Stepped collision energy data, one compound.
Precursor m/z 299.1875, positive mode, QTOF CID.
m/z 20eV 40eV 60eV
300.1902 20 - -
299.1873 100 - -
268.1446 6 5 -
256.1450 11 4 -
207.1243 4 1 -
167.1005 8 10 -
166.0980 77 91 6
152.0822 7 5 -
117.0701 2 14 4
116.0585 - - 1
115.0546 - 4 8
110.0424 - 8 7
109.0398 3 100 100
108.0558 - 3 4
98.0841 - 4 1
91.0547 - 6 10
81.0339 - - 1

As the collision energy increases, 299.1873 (C17H23N4O+) gives way to 109.0398 (C5H5N2O+) as the dominant ion.
adduct: [M+H]+
fragments: 256.1450 C15H18N3O+, 166.0980 C8H12N3O+, 117.0701 C9H9+, 109.0398 C5H5N2O+
formula: C17H22N4O
smiles: Cc1cc(C(=O)N2CCN(C)C(Cc3ccccc3)C2)n[nH]1
